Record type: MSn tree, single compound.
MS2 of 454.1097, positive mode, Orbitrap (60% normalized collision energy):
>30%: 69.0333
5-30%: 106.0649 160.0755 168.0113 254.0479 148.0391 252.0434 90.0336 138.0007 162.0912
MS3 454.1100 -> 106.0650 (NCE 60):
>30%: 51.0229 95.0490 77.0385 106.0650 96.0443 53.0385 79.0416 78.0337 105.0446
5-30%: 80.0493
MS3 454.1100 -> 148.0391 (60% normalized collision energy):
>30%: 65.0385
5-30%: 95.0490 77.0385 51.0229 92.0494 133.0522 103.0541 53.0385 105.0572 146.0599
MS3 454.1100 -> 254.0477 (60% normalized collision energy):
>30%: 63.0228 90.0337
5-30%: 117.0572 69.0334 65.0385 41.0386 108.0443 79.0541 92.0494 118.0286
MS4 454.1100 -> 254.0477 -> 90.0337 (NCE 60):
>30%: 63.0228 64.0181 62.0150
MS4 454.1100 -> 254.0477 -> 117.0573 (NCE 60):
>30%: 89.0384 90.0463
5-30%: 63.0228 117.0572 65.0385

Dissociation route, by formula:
C19H24N3O6S2+ -(C12H16N2O6S2)-> C7H8N+
C19H24N3O6S2+ -(C11H18N2O4S2)-> C8H6NO2+
C19H24N3O6S2+ -(C8H12N2O2S)-> C11H12NO4S+ -(C5H8O4S)-> C6H4N+
C19H24N3O6S2+ -(C8H12N2O2S)-> C11H12NO4S+ -(C3H5O4S)-> C8H7N+
Question: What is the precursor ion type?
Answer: [M+H]+
Question: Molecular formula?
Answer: C19H23N3O6S2
Question: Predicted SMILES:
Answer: COc1ccc(N2C(=O)C(C)CS2(=O)=O)cc1S(=O)(=O)N(C)CCc1ccncc1
